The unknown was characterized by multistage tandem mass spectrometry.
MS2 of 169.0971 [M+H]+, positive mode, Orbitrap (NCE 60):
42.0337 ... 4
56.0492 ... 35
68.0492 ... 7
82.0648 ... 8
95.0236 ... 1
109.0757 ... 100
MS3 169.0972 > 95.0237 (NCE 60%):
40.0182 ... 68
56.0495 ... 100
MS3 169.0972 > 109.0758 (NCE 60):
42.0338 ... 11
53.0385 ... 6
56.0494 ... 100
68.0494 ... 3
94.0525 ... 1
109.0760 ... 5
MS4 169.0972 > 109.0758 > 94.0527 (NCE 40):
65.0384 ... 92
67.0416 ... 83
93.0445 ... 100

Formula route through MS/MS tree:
C8H13N2O2+ -(C2H4O2)-> C6H9N2+ -(CH3)-> C5H6N2+
1. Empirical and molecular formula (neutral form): C8H12N2O2
2. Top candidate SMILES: Cc1c(CCC(=O)O)cnn1C
